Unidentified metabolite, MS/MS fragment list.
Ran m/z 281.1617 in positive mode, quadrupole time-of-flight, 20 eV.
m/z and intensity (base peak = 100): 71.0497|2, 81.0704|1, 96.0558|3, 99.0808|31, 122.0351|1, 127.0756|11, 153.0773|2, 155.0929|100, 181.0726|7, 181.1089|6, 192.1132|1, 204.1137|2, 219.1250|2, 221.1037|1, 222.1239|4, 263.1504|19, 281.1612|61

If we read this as [M+H]+, the neutral should be 281.1617 - 1.0073 = 280.1544 Da.
Neutral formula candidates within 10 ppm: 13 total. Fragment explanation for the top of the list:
C11H25N2O4P -2.7 ppm, 100%
C13H20N4O3 +3.2 ppm, 100%
C11H17FN8 -5.7 ppm, 78%
C13H20F4N2 -6.6 ppm, 60%
C8H18F2N8O -9.8 ppm, 79%
Result: C13H20N4O3 (+3.2 ppm, RDBE 6). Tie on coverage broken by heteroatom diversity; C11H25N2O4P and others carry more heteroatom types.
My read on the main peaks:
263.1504 C13H19N4O2+, loss of water (H2O)
222.1239 C11H16N3O2+, loss of C2H5NO
181.1089 C8H13N4O+, loss of C5H8O2
181.0726 C7H9N4O2+, loss of C6H12O
155.0929 C6H11N4O+, loss of C7H10O2
127.0756 C7H11O2+, loss of C6H10N4O
99.0808 C6H11O+, loss of C7H10N4O2
The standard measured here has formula C13H20N4O3 and structure CNC(=O)Cn1cc(NC(=O)C2CCCOC2C)cn1.
